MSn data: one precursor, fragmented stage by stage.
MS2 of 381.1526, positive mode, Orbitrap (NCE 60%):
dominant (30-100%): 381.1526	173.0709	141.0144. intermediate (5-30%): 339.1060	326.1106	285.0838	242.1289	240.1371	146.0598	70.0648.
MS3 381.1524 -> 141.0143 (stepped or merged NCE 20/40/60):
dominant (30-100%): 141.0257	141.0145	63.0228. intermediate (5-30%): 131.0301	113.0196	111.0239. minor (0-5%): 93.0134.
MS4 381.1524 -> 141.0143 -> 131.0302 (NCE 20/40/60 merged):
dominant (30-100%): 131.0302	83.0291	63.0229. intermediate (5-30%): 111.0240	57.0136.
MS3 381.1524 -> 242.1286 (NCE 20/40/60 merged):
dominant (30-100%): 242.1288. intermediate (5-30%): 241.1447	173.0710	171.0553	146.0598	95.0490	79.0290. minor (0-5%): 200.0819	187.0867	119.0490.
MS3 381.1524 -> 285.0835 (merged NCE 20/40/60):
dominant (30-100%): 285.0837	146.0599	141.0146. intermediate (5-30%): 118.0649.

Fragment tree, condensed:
C21H19F2N4O+ -(C14H16N4)-> C7H3F2O+
In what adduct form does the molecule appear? [M+H]+
Molecular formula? C21H18F2N4O
Can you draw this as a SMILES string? O=C(Nc1ccc(-c2ccc(N3CCCC3)nn2)cc1)c1ccc(F)cc1F
